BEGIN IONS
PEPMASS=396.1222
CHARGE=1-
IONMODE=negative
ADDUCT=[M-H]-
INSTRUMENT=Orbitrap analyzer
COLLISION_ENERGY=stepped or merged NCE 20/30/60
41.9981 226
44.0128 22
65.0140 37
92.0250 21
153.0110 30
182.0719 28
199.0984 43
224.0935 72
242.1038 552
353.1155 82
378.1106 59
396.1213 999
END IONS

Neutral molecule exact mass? 397.1306. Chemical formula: C20H20ClN5O2. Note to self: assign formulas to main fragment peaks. 353.1155 C19H18ClN4O-, 242.1038 C12H12N5O-, 41.9981 CNO-. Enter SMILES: NC(=O)c1cnc(NCCc2ccc(O)c(Cl)c2)nc1NCc1ccccc1.
